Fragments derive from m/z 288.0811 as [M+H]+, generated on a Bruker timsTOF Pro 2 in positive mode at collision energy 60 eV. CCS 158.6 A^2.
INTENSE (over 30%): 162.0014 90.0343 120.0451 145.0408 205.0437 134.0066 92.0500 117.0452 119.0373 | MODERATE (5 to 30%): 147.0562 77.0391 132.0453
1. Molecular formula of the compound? C14H13N3O2S
2. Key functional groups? thioether, benzene ring, pyrimidine
3. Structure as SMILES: CCn1c(SCc2ccon2)nc2ccccc2c1=O
